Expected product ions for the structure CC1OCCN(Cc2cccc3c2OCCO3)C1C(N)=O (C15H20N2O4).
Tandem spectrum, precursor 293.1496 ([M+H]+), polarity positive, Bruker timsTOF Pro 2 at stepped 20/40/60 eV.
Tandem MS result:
{77.039, 7} C6H5+; {91.055, 4} C7H7+; {93.071, 2} C7H9+; {103.055, 4} C8H7+; {105.034, 5} C7H5O+; {121.066, 2} C8H9O+; {149.061, 100} C9H9O2+; {293.150, 8} C15H21N2O4+
CCS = 162.1
